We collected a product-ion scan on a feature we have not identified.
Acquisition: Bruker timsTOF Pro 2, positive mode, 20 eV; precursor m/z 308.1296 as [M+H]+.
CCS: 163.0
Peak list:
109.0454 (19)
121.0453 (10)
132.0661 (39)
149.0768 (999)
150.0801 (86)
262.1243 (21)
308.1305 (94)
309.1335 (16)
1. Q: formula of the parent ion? C16H19FNO4+
2. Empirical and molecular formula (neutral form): C16H18FNO4
3. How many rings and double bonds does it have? 8
4. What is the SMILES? O=C(O)C1CN(C(=O)C2(c3cccc(F)c3)CCC2)CCO1
